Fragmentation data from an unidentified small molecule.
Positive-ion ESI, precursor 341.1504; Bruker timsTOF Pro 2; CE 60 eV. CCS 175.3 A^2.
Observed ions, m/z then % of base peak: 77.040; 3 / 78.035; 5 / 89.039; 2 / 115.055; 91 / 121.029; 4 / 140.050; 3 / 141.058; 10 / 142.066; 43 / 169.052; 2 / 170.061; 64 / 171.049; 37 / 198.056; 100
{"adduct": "[M+H]+", "neutral_mass": "340.1423", "fragments": "198.056 C12H8NO2+; 170.061 C11H8NO+; 142.066 C10H8N+; 141.058 C10H7N+; 140.050 C10H6N+; 121.029 C7H5O2+; 78.035 C5H4N+; 77.040 C6H5+", "diagnostic_ions": "77.040 = phenyl", "formula": "C19H20N2O4", "rdbe": "11", "smiles": "COC(=O)C1CN(C(=O)c2ccccc2Oc2cccnc2)CC1C"}
